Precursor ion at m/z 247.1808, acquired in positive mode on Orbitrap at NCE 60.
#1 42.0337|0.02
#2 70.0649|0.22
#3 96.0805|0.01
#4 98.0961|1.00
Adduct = [M+H]+
Formula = C15H22N2O
Fragments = 98.0961 C6H12N+, 70.0649 C4H8N+
Class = Organoheterocyclic compounds > Piperidines > Piperidinecarboxylic acids and derivatives
Smiles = C1CCC(C(=O)Nc2c(C)cccc2C)N(C)C1
Name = mepivacaine
